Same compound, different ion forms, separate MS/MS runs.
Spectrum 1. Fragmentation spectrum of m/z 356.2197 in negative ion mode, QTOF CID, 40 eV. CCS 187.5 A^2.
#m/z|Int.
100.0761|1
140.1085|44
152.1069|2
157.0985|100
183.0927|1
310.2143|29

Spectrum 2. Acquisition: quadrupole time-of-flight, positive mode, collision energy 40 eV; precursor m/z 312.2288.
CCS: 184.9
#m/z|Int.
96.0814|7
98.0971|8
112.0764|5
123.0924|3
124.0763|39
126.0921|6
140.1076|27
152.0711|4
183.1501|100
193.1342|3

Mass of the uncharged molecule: 311.2215 from 356.2197 as [M+HCOO]-, 311.2215 from 312.2288 as [M+H]+.
{"formula": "C16H29N3O3", "fragments": "from the [M+H]+ precursor, 183.1501 C10H19N2O+; 140.1076 C8H14NO+; 124.0763 C7H10NO+; 98.0971 C6H12N+; 96.0814 C6H10N+", "smiles": "CCCNC(=O)C1CCCN(CC(=O)NC2CCOCC2)C1"}
